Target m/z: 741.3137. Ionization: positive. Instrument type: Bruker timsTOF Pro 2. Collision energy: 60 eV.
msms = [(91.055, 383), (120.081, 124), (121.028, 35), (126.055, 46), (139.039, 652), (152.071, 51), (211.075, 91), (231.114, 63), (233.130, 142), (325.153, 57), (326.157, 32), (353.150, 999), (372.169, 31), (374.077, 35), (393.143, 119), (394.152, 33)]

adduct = [2M+H]+
formula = C20H22N2O5
fragments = 353.150 C20H21N2O4+; 233.130 C13H17N2O2+; 139.039 C7H7O3+; 120.081 C8H10N+; 91.055 C7H7+
diagnostic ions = 91.055 = benzyl/tropylium
smiles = Cc1oc(CN(C)C(=O)C2CC(=O)N(Cc3ccccc3)C2)cc1C(=O)O
